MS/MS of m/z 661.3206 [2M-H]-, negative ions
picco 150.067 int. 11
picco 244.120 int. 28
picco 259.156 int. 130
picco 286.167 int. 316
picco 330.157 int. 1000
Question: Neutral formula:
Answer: C16H21N5O3
Question: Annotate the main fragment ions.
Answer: 330.157 C16H20N5O3-, 286.167 C15H20N5O-
Question: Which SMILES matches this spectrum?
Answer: CC(C)(C(=O)O)n1cc(NC(=O)c2ccnn2C2CCCC2)cn1
Question: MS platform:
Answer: Bruker timsTOF Pro 2
Question: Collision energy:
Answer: 40 eV
Question: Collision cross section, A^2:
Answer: 258.0
